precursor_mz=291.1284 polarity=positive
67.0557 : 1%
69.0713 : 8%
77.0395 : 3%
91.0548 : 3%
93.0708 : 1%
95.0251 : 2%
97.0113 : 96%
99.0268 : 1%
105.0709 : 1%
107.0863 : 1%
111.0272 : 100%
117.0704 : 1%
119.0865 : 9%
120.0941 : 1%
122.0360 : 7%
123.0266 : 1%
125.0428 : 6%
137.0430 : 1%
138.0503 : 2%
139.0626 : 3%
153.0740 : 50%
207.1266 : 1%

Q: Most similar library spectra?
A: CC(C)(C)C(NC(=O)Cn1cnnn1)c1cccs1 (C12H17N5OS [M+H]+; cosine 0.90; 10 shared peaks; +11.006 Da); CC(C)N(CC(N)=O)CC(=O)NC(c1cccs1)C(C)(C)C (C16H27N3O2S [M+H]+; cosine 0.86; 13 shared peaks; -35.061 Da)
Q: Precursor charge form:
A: [M+H]+
Q: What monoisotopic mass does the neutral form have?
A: 290.1201
Q: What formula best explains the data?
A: C14H18N4OS
Q: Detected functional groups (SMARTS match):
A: amide, thiophene, pyrimidine
Q: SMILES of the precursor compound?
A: CC(C)(C)C(NC(=O)c1cncnc1N)c1cccs1
Q: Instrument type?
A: Bruker timsTOF Pro 2
Q: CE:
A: 40 eV
Q: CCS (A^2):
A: 171.7
